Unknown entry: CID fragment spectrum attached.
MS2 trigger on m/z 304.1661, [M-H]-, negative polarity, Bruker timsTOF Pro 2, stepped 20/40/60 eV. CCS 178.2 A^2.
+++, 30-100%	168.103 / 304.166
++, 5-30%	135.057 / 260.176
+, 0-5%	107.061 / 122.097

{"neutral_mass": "305.1739", "precursor_ion": "C16H22N3O3-", "fragments": "260.176 C15H22N3O-; 168.103 C9H14NO2-; 135.057 C7H7N2O-", "neutral_losses": "CO2 (carbon dioxide) to 260.176", "formula": "C16H23N3O3", "smiles": "Cc1cc(C)n(CC(=O)N2C(C(=O)O)CC3CCCCC32)n1"}
